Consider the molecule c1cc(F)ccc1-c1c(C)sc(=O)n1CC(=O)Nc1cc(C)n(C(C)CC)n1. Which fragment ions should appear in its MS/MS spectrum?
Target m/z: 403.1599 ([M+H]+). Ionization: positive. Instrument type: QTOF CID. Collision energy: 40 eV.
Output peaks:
mz 98.071 intensity 2
mz 162.072 intensity 3
mz 167.033 intensity 5
mz 194.044 intensity 100
mz 196.041 intensity 5
mz 222.039 intensity 41
mz 224.036 intensity 3
